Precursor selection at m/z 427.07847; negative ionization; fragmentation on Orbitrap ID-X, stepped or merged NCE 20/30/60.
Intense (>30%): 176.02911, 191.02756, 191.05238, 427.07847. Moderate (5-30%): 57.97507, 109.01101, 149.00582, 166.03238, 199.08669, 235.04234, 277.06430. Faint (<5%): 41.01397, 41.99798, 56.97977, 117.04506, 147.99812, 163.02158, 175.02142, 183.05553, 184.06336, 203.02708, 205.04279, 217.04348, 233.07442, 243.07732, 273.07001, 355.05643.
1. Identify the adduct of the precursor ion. [M-H]-
2. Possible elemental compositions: C10H20ClF3N6O5S (+0.2 ppm), C18H16ClF3N4O3 (-1.3 ppm), C21H20N2O4S2 (-1.6 ppm), C14H22Cl2N4O7 (-1.9 ppm); 155 CHNOPSFCl formulas within 5 ppm
3. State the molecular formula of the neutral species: C21H20N2O4S2
4. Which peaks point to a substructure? 41.99798 = cyanate
5. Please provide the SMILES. COc1ccc(-c2nc(NC(=O)CSc3ccccc3)sc2CCC(=O)O)cc1
